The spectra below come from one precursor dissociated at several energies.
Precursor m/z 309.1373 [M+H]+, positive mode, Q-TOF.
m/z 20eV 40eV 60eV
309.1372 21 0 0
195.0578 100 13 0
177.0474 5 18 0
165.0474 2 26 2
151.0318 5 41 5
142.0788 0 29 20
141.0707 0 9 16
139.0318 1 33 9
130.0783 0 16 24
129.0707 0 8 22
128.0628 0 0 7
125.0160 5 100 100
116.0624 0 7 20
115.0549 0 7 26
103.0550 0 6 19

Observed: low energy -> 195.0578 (C11H12ClO+) base peak; high energy -> 125.0160 (C7H6Cl+) base peak.
Fragments	195.0578 C11H12ClO+; 177.0474 C11H10Cl+; 165.0474 C10H10Cl+; 151.0318 C9H8Cl+; 142.0788 C11H10+; 141.0707 C11H9+; 139.0318 C8H8Cl+; 130.0783 C10H10+
Formula	C16H21ClN2O2
Smiles	O=C(N1CCNCC1)C1(c2ccccc2Cl)CCOCC1
